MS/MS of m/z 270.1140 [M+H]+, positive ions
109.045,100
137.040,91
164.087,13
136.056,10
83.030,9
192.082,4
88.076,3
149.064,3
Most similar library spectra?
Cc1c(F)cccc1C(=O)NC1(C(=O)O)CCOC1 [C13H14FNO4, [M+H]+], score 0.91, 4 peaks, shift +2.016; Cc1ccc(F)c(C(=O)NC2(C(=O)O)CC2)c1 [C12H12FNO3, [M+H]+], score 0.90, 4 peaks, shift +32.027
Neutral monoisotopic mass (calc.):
269.1063
Candidate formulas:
C13H16FNO4 (+1.4 ppm), C10H21Cl2N3O (+2.1 ppm), C11H18F3NOS (+2.2 ppm), C9H15N7OS (+3.1 ppm), C13H19NO3S (-6.8 ppm); 19 CHNOPSFCl formulas within 10 ppm
Molecular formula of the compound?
C13H16FNO4
The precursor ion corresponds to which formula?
C13H17FNO4+
For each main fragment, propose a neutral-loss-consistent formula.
164.087 C10H11FN+, 137.040 C8H6FO+, 109.045 C7H6F+
Inferred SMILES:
COCC(C)(NC(=O)c1cc(C)cc(F)c1)C(=O)O
Instrument:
Bruker timsTOF Pro 2
CE:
40 eV
CCS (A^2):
160.6
